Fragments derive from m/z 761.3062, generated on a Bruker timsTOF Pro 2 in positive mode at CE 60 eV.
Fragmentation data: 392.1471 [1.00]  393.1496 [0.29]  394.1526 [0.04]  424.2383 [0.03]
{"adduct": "[2M+Na]+", "formula": "C21H23NO5", "fragments": "392.1471 C21H23NNaO5+"}
